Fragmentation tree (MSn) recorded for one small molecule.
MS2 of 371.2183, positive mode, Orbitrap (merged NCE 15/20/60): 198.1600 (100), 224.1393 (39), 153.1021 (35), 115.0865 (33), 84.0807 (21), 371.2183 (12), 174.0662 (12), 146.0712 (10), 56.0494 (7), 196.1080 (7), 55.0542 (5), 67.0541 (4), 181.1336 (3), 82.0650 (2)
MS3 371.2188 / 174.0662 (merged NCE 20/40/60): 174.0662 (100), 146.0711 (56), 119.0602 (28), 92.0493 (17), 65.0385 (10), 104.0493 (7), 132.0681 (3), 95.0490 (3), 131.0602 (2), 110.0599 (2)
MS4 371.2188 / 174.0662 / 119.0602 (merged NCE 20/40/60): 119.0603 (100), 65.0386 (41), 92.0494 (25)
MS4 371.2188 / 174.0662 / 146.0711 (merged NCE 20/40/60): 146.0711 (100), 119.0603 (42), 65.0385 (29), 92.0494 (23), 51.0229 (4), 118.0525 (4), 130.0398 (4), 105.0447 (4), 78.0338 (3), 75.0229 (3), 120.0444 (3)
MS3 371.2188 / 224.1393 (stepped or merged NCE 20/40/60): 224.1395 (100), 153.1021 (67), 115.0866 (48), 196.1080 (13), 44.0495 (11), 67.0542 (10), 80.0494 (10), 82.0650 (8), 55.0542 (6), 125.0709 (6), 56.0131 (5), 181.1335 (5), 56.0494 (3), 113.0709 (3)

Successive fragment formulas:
C19H27N6O2+, minus C10H19N3O gives C9H8N3O+, minus C2HNO gives C7H7N2+
C19H27N6O2+, minus C10H19N3O gives C9H8N3O+, minus CO gives C8H8N3+
C19H27N6O2+, minus C8H9N3 gives C11H18N3O2+
Adduct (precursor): [M+H]+
Top-ranked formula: C19H26N6O2
Deduced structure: C1CC(N2CCN(CC)C2=O)CCN1C(=O)Nc1ccc(C)c2cn[nH]c12
